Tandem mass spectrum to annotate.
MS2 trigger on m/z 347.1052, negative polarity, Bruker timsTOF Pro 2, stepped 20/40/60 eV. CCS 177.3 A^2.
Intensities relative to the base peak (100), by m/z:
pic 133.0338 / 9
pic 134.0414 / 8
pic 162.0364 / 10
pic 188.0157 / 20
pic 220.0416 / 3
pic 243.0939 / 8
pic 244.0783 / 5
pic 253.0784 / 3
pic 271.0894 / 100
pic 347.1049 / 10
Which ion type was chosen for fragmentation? [M-H]-
Which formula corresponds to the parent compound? C17H17FN2O5
SMILES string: C1CN(C(=O)c2ncoc2-c2ccc(F)cc2)C(COC)(C(=O)O)C1
